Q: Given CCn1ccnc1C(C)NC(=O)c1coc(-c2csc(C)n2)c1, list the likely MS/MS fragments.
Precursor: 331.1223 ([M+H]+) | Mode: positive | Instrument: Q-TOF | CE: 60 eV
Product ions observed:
69.0448	44
81.0446	26
94.9953	100
95.0607	999
97.0765	21
107.0609	29
108.0682	79
123.0920	312
136.0222	127
164.0169	59
CCS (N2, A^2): 185.1
